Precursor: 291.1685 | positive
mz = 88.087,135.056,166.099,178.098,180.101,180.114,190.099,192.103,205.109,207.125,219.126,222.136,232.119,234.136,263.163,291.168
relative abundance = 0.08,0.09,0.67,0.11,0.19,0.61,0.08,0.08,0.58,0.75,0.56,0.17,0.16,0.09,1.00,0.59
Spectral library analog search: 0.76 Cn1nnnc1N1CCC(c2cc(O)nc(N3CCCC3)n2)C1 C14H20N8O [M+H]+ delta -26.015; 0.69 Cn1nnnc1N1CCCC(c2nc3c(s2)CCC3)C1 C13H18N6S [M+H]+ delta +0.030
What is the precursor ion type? [M+H]+
Which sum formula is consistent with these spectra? C12H18N8O
Peak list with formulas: 207.125 C10H15N4O+, 205.109 C10H13N4O+, 192.103 C9H12N4O+, 190.099 C10H12N3O+, 180.114 C9H14N3O+, 178.098 C9H12N3O+, 166.099 C8H12N3O+, 135.056 C7H7N2O+
How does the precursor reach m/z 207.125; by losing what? C2H4N4
From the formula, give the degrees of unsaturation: 8
Structure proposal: CN(C)c1nc(O)cc(C2CCN(c3nnnn3C)C2)n1
Which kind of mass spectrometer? Bruker timsTOF Pro 2
Energy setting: 20 eV
Collision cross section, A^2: 162.6
